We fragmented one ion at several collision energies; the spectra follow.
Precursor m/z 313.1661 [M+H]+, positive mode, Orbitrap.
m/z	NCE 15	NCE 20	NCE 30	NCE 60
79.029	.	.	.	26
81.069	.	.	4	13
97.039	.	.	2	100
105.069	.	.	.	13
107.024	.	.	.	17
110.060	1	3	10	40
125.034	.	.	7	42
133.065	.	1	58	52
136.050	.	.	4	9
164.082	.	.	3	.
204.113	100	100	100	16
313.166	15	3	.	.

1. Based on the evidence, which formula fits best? C17H20N4O2
2. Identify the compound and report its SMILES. Cc1cnccc1OCC1CCN(C(=O)c2cnccn2)CC1
3. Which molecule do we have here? 2-(4-{[(3-methylpyridin-4-yl)oxy]methyl}piperidine-1-carbonyl)pyrazine
